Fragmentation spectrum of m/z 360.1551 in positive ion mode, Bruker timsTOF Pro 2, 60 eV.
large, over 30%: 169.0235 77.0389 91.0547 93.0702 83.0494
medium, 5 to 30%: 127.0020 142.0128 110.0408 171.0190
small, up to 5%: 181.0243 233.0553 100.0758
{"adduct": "[M+H]+", "fragments": "233.0553 C12H10FN2S+; 181.0243 C8H6FN2S+; 169.0235 C7H6FN2S+; 93.0702 C7H9+; 91.0547 C7H7+; 83.0494 C5H7O+; 77.0389 C6H5+", "diagnostic_ions": "77.0389 = phenyl", "formula": "C19H22FN3OS", "smiles": "CC1(C(=O)NCC23CCC(CC2)N3c2nc3cccc(F)c3s2)CC1"}
